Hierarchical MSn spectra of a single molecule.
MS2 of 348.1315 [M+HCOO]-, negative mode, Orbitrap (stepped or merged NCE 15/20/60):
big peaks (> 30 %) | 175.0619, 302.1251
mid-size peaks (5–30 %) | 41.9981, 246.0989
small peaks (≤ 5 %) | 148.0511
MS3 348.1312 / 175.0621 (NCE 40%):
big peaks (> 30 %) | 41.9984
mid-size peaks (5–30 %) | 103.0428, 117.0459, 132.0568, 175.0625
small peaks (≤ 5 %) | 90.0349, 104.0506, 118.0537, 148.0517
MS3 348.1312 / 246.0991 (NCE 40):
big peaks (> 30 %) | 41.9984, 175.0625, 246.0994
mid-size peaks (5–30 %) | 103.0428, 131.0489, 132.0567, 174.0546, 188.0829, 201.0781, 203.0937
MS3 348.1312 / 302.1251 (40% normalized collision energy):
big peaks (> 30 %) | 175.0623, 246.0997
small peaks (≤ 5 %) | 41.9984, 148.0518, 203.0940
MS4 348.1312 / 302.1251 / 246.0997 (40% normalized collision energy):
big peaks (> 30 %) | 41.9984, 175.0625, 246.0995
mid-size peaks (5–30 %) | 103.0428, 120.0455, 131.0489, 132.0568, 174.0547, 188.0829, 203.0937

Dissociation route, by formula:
C15H18N5O5-, minus C7H11NO4 gives C8H7N4O-
C15H18N5O5-, minus C4H6O3 gives C11H12N5O2-
C15H18N5O5-, minus CH2O2 gives C14H16N5O3-, minus C3H4O gives C11H12N5O2-
FORMULA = C14H17N5O3
SMILES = CCC(=O)NC(C)C(=O)Nc1cccc(-c2n[nH]c(=O)[nH]2)c1
